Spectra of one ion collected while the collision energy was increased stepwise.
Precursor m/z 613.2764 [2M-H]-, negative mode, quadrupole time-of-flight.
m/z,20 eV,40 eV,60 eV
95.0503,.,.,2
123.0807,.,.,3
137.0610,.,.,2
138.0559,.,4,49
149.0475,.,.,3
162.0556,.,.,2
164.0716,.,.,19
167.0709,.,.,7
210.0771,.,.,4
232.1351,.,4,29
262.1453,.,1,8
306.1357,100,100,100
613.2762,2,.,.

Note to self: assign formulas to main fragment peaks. 306.1357 C16H20NO5-, 232.1351 C14H18NO2-, 164.0716 C9H10NO2-, 138.0559 C7H8NO2-. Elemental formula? C16H21NO5. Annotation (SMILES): Cc1coc(C)c1C(=O)NC1CCOC2(C1)CC(C(=O)O)C2.
